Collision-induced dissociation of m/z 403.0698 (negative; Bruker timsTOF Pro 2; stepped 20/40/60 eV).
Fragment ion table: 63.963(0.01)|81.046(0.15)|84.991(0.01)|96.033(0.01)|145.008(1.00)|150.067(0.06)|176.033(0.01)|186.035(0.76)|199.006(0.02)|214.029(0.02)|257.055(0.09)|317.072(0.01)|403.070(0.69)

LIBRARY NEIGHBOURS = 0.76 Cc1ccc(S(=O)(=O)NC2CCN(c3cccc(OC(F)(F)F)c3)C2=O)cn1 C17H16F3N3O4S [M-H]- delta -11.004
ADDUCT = [M-H]-
NEUTRAL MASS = 404.0766
FORMULA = C15H15F3N4O4S
FRAGMENTS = 257.055 C11H8F3N2O2-, 186.035 C6H8N3O2S-, 145.008 C4H5N2O2S-, 81.046 C4H5N2-
GROUPS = lactam, sulfonamide, benzene ring, imidazole, trifluoromethyl
SMILES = Cn1cnc(S(=O)(=O)NC2CCN(c3cccc(OC(F)(F)F)c3)C2=O)c1
